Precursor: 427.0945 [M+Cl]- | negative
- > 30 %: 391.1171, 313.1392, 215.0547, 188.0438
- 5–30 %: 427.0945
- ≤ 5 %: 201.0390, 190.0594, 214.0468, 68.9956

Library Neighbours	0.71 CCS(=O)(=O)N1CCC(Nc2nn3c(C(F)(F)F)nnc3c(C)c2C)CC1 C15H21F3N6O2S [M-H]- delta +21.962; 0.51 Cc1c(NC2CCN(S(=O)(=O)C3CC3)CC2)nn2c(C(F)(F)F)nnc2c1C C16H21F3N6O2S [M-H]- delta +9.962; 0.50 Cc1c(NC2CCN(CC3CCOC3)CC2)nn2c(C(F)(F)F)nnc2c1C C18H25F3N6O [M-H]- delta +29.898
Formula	C14H19F3N6O2S
Precursor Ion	C14H19ClF3N6O2S-
Fragments	391.1171 C14H18F3N6O2S-, 313.1392 C13H16F3N6-
Smiles	Cc1c(NCC2CCCN2S(C)(=O)=O)nn2c(C(F)(F)F)nnc2c1C
Instrument	Orbitrap ID-X, MSn scans merged into one pseudo-MS2
Collision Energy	stepped or merged NCE 15/20/40/60
